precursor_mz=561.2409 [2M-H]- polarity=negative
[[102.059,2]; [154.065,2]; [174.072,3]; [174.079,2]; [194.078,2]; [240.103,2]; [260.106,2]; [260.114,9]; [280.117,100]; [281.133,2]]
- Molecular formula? C12H18F3NO3
- The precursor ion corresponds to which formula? C24H35F6N2O6-
- Annotated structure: CC(CNC(=O)C1CCCCC1C(F)(F)F)C(=O)O
- Known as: 2-methyl-3-{[2-(trifluoromethyl)cyclohexyl]formamido}propanoic acid
- Instrument: Bruker timsTOF Pro 2
- Collision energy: 40 eV
- Collision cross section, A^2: 218.1
